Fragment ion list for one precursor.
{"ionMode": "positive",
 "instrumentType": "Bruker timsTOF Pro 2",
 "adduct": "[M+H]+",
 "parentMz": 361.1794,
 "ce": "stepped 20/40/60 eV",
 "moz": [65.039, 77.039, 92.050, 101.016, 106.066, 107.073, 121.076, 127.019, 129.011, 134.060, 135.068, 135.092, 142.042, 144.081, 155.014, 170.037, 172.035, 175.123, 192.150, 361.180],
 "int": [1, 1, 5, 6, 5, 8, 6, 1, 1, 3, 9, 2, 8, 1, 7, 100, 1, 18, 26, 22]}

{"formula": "C19H25ClN4O", "groups": "methoxy; secondary amine; tertiary amine; pyridine; piperidine; aryl chloride", "smiles": "COc1ncc(C(C)NC2CCN(Cc3ccccn3)CC2)cc1Cl"}
